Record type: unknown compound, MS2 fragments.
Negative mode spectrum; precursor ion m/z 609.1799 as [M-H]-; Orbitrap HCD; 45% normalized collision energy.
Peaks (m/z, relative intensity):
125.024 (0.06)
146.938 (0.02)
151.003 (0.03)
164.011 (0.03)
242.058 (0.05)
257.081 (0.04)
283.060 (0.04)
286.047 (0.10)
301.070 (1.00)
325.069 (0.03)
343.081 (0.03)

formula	C28H34O15
smiles	COc1ccc(C2CC(=O)c3c(O)cc(OC4OC(CO)C(O)C(O)C4OC4OC(C)C(O)C(O)C4O)cc3O2)cc1O
name	Neohesperidin
main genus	Citrus
